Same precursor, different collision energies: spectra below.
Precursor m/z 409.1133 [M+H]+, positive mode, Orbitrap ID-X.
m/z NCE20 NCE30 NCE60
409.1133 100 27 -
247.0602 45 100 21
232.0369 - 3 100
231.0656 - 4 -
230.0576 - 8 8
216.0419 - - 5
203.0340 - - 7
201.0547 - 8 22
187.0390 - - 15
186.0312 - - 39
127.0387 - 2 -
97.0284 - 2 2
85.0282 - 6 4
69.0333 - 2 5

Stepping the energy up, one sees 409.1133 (C19H21O10+) lose its lead to 232.0369 (C12H8O5+).
{"fragments": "247.0602 C13H11O5+; 232.0369 C12H8O5+; 201.0547 C12H9O3+; 187.0390 C11H7O3+; 186.0312 C11H6O3+", "formula": "C19H20O10", "class": "Organoheterocyclic compounds > Benzopyrans > 1-benzopyrans", "smiles": "COc1c2ccoc2cc2oc(COC3OC(CO)C(O)C(O)C3O)cc(=O)c12", "name": "Khelloside", "main_genus": "Ammi"}
